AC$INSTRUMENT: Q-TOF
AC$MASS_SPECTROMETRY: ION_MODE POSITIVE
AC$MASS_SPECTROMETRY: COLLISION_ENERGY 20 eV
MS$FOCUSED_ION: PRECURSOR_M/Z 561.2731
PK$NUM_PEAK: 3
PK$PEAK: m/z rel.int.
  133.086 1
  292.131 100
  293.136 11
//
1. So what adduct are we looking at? [2M+Na]+
2. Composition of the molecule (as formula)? C17H19NO2
